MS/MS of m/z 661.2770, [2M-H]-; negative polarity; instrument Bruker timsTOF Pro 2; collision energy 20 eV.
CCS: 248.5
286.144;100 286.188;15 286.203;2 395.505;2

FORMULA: C18H21NO5
SMILES: Cc1coc(CC(=O)O)c1C(=O)N(C)c1ccc(OC(C)C)cc1
NAME: 2-(4-methyl-3-{methyl[4-(propan-2-yloxy)phenyl]carbamoyl}furan-2-yl)acetic acid
